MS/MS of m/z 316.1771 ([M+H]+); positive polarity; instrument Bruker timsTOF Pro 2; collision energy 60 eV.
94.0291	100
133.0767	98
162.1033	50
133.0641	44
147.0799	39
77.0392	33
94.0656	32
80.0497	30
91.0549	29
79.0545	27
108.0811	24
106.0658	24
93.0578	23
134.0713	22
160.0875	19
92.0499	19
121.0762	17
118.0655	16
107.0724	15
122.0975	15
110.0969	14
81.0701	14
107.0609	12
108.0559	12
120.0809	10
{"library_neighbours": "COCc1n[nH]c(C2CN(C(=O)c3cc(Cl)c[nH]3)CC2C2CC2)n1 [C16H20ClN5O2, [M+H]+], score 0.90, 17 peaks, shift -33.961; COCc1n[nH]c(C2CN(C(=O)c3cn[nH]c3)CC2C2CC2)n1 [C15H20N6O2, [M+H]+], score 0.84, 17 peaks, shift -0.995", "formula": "C16H21N5O2", "smiles": "COCc1n[nH]c(C2CN(C(=O)c3ccc[nH]3)CC2C2CC2)n1"}
